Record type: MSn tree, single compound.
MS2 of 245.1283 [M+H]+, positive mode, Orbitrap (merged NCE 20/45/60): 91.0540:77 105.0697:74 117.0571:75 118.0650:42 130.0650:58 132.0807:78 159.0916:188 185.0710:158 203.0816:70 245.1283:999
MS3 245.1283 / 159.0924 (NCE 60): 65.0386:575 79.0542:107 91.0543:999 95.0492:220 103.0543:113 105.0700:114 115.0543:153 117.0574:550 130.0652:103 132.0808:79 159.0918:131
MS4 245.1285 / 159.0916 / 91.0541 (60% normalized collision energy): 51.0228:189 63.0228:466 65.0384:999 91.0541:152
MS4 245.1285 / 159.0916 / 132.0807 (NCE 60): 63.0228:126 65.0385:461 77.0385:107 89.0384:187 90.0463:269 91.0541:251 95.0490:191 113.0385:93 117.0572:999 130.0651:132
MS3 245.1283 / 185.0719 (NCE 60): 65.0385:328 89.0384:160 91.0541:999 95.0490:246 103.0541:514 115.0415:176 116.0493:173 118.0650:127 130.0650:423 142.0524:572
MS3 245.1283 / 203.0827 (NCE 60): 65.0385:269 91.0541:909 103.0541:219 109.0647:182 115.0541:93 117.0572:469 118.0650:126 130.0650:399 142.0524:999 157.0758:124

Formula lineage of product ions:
C14H17N2O2+, minus C4H6O2 gives C10H11N2+, minus C3H4N2 gives C7H7+
C14H17N2O2+, minus C4H6O2 gives C10H11N2+, minus CHN gives C9H10N+
C14H17N2O2+, minus C3H8O gives C11H9N2O+
C14H17N2O2+, minus C3H6 gives C11H11N2O2+
- Predicted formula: C14H16N2O2
- Structural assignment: Cc1ccc(-n2ncc(C(=O)O)c2C(C)C)cc1
